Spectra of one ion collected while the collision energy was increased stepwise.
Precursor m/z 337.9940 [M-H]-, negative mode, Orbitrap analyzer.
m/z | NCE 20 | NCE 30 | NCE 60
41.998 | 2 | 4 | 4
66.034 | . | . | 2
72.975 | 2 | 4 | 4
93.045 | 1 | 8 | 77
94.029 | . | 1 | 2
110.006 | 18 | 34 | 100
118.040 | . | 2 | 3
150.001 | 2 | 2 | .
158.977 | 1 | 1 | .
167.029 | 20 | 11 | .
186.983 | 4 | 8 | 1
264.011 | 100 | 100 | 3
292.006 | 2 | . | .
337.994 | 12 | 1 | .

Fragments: 167.029 C7H7N2OS-, 110.006 C5H4NS-
Formula: C14H11Cl2N3OS
Name: N'-(3,4-dichlorobenzylidene)-2-(2-pyridinylsulfanyl)acetohydrazide
Smiles: O=C(CSc1ccccn1)NN=Cc1ccc(Cl)c(Cl)c1
